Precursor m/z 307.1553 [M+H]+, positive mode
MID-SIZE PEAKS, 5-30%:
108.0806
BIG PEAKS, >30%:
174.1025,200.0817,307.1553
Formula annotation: C18H18N4O. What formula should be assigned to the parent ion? C18H19N4O+. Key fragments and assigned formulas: 200.0817 C11H10N3O+, 174.1025 C10H12N3+, 108.0806 C7H10N+. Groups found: urea; benzene ring; pyrazole. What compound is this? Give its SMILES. Cc1ccc(NC(=O)Nc2cc(C)nn2-c2ccccc2)cc1. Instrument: Orbitrap ID-X. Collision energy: NCE 20.
